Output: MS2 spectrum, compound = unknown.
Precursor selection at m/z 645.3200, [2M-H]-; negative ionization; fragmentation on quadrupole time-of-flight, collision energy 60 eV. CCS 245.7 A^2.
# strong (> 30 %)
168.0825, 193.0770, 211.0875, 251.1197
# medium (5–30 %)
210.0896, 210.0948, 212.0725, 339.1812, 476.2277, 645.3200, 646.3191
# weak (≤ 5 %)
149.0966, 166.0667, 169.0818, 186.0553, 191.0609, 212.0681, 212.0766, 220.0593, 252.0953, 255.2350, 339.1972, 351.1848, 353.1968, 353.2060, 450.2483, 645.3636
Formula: C19H21N3O2
Groups: amide, secondary amine, aniline nitrogen, benzene ring
Smiles: C1OC2(CNC2)CC1NC(=O)c1ccccc1Nc1ccccc1
